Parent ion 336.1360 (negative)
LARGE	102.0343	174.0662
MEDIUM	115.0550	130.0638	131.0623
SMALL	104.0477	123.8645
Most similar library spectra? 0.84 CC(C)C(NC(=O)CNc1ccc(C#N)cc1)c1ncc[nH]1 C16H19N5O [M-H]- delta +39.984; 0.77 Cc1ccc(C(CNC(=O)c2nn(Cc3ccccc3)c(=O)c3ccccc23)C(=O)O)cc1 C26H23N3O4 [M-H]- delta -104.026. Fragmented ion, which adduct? [M+HCOO]-. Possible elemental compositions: C12H22ClF4N (+0.4 ppm), C18H17N3O (+2.2 ppm), C8H15F2N9O (+3.6 ppm), C13H17F4N3 (+6.7 ppm); 21 CHNOPSFCl formulas within 10 ppm. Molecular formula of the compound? C18H17N3O. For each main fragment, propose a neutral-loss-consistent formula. 174.0662 C9H8N3O-; 131.0623 C8H7N2-; 115.0550 C9H7-; 102.0343 C7H4N-. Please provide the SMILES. C1c2ccccc2CC1NC(=O)NCc1ccc(C#N)cc1. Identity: 1-[(4-cyanophenyl)methyl]-3-(2,3-dihydro-1H-inden-2-yl)urea. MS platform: Bruker timsTOF Pro 2. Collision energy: 40 eV. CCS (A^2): 188.2.
